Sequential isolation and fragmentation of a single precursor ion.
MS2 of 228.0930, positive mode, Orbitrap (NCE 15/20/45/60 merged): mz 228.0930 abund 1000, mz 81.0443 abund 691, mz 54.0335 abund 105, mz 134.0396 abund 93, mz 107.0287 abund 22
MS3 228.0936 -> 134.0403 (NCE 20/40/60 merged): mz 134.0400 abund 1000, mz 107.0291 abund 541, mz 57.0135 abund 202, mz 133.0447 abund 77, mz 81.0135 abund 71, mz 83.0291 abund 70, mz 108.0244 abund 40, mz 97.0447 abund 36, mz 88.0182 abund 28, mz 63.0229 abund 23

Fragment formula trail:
C13H11FN3+ -(C5H6N2)-> C8H5FN+
Adduct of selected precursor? [M+H]+. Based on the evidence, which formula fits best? C13H10FN3. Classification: Benzonitriles. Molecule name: osilodrostat. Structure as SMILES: N#Cc1ccc(C2CCc3cncn32)c(F)c1.
